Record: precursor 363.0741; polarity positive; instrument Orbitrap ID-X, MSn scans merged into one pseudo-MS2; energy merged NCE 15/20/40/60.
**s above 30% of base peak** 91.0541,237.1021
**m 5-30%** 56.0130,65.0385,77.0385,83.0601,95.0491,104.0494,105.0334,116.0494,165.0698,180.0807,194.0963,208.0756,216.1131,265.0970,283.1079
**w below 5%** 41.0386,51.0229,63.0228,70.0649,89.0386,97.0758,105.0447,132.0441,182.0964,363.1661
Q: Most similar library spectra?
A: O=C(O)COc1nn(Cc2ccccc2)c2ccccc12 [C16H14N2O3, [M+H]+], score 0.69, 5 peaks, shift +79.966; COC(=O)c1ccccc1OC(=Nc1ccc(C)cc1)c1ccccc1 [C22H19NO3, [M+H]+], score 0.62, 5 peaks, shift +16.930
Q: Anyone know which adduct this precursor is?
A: [M+H]+
Q: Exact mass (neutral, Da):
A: 362.0668
Q: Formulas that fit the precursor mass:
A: C16H15N2O6P (+0.1 ppm), C9H12F2N10S2 (+3.4 ppm), C15H20ClO6P (-4.9 ppm); 75 CHNOPSFCl formulas within 5 ppm
Q: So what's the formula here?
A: C16H15N2O6P
Q: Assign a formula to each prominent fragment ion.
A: 283.1079 C16H15N2O3+, 237.1021 C15H13N2O+, 208.0756 C14H10NO+, 194.0963 C14H12N+, 104.0494 C7H6N+, 91.0541 C7H7+, 77.0385 C6H5+, 56.0130 C2H2NO+
Q: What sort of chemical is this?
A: Benzenoids > Benzene and substituted derivatives > Diphenylmethanes
Q: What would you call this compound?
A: Fosphenytoin
Q: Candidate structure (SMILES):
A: O=C1NC(c2ccccc2)(c2ccccc2)C(=O)N1COP(=O)(O)O
